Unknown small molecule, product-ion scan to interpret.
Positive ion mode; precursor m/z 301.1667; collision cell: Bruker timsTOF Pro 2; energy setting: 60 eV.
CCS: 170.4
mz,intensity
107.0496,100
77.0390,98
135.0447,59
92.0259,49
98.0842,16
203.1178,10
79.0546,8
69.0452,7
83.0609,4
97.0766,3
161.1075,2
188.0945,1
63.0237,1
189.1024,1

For [M+H]+ the neutral molecule weighs 301.1667 - 1.0073 = 300.1594.
Note: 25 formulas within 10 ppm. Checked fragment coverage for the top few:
C9H20N10S +0.4 ppm, 99%
C13H21FN4O3 -1.2 ppm, 97%
C16H20N4O2 +2.7 ppm, 100%
C11H21ClN8 +5.5 ppm, 100%
C9H17FN10O +7.8 ppm, 100%
C16H20N4O2 and C11H21ClN8 explain the fragments about equally well. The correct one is C16H20N4O2 (+2.7 ppm, RDBE 9).
Identify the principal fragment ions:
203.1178 C12H15N2O+, loss of C4H6N2O
135.0447 C8H7O2+, loss of C8H14N4; methylenedioxybenzyl or methoxybenzoyl
107.0496 C7H7O+, loss of C9H14N4O
98.0842 C5H10N2+, loss of C11H11N2O2
92.0259 C4H2N3+, loss of C12H19NO2
83.0609 C4H7N2+, loss of C12H14N2O2
79.0546 C6H7+, loss of C10H14N4O2
77.0390 C6H5+, loss of C10H16N4O2; phenyl
69.0452 C3H5N2+, loss of C13H16N2O2
The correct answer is 2-(1H-imidazol-2-yl)-4-(3-methoxybenzoyl)-1-methylpiperazine, C16H20N4O2, SMILES O(C)c1cccc(C(=O)N2CCN(C)C(c3ncc[nH]3)C2)c1.
